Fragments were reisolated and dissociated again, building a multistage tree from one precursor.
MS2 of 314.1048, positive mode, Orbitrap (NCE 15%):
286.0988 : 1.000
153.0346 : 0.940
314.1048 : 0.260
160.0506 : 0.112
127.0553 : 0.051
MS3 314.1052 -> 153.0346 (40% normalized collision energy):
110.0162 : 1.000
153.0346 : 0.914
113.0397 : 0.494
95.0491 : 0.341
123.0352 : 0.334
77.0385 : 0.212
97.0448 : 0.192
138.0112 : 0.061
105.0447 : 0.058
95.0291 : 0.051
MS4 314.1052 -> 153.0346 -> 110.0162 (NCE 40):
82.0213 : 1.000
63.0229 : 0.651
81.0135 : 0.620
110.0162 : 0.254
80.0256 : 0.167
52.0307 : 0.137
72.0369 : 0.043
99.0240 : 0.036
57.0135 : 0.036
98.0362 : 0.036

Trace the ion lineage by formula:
C15H13FN5O2+ -(C7H7N5)-> C8H6FO2+ -(C2H3O)-> C6H3FO+
1. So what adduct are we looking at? [M+H]+
2. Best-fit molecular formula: C15H12FN5O2
3. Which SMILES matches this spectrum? COc1ccc(C(=O)Nc2cccc(-c3nn[nH]n3)c2)c(F)c1
